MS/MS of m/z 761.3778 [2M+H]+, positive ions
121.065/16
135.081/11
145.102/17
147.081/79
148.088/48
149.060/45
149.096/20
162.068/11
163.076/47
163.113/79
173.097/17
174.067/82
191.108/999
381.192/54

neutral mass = 380.1848
formula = C21H24N4O3
smiles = c12cc(C(=O)NCc3cc4c(cc3OCC)CC(C)O4)ccc1n(CC)nn2
instrument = Bruker timsTOF Pro 2
collision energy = 60 eV
ccs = 271.6
